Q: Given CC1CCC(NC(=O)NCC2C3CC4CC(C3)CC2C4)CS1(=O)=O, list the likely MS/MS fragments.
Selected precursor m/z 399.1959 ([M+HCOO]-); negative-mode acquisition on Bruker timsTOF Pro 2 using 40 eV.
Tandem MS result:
+++ (30-100%): 207.1500 [C12H19N2O-] 353.1890 [C18H29N2O3S-]
++ (5-30%): 78.9850 [CH3O2S-] 107.0168 [C3H7O2S-] 145.0320 [C6H9O2S-] 162.0604 [C6H12NO2S-] 233.1653 [C14H21N2O-]
+ (0-5%): 234.1732
